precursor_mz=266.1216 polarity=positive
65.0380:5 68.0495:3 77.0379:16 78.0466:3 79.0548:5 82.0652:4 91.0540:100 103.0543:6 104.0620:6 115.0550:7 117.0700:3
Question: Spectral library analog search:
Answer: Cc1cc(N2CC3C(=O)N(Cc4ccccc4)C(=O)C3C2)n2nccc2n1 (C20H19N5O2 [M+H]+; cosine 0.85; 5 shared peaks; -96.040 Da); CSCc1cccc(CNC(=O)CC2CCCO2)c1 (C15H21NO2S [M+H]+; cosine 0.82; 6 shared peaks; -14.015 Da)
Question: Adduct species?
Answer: [M+H-H2O]+
Question: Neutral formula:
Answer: C14H21NO3S
Question: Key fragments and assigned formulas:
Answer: 104.0620 C8H8+; 91.0540 C7H7+; 77.0379 C6H5+
Question: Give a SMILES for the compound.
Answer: CCCc1ccc(S(=O)(=O)N2CCC(O)CC2)cc1
Question: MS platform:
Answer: Bruker timsTOF Pro 2
Question: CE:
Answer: 60 eV
Question: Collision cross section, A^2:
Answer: 159.3
